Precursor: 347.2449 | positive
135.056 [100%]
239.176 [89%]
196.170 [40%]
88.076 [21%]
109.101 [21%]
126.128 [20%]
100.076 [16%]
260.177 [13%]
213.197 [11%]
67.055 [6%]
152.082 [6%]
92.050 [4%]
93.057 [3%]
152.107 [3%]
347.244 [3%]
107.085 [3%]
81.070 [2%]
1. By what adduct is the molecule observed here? [M+H]+
2. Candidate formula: C19H30N4O2
3. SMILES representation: O=C(NCc1ccncc1)NCC1(CN2CCOCC2)CCCCC1
4. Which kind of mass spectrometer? Bruker timsTOF Pro 2
5. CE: 40 eV
6. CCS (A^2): 181.3
